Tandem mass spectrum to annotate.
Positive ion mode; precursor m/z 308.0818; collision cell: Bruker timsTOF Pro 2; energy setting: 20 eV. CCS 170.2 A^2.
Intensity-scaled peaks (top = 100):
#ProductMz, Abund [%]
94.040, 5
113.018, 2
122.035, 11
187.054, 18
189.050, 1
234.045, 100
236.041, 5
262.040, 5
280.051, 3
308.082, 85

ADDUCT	[M+H]+
FORMULA	C12H13N5O3S
SMILES	CCOC(=O)Cc1csc(NC(=O)c2nccnc2N)n1
